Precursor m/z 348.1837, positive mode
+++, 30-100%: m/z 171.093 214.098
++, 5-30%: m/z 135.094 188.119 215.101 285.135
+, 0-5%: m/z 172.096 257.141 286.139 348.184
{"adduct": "[M+H]+", "formula": "C17H22FN5O2", "groups": "amide, urea, benzene ring, pyrazole", "smiles": "Cc1ccn(-c2ccccc2CNC(=O)NC(C)C(=O)NCCF)n1", "instrument": "Bruker timsTOF Pro 2", "collision_energy": "20 eV", "ccs": "183.9"}
